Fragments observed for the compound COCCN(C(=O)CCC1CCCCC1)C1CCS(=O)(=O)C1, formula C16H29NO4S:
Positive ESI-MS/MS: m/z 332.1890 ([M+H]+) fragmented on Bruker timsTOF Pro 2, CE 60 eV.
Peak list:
│ m/z │ Height │ annotation │
│ 65.038 │ 4 │ C5H5+ │
│ 67.054 │ 33 │ C5H7+ │
│ 69.069 │ 14 │ C5H9+ │
│ 70.064 │ 2 │ C4H8N+ │
│ 77.038 │ 66 │ C6H5+ │
│ 79.054 │ 100 │ C6H7+ │
│ 81.070 │ 2 │ C6H9+ │
│ 83.085 │ 11 │ C6H11+ │
│ 91.054 │ 27 │ C7H7+ │
│ 93.070 │ 79 │ C7H9+ │
│ 95.086 │ 43 │ C7H11+ │
│ 105.071 │ 4 │ C8H9+ │
│ 119.087 │ 4 │ C9H11+ │
│ 121.101 │ 22 │ C9H13+ │
│ 126.092 │ 3 │ C7H12NO+ │
│ 162.058 │ 29 │ C6H12NO2S+ │
│ 182.154 │ 13 │ C11H20NO+ │
│ 208.170 │ 17 │ C13H22NO+ │
